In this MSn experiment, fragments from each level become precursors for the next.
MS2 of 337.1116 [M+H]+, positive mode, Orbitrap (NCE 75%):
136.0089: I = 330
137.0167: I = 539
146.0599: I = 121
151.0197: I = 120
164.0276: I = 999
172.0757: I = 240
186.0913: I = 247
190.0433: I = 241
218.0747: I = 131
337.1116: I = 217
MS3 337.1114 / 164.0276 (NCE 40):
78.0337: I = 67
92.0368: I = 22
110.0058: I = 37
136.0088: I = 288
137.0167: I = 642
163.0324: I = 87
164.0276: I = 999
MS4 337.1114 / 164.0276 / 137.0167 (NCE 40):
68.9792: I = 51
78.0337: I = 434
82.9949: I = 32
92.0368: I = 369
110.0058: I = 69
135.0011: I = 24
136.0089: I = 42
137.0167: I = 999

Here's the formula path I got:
C18H17N4OS+, minus C11H11NO gives C7H6N3S+, minus CHN gives C6H5N2S+
State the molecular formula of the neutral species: C18H16N4OS. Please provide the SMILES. c1ccc2oc(C3CCCN(c4nc5cnccc5s4)C3)nc2c1.
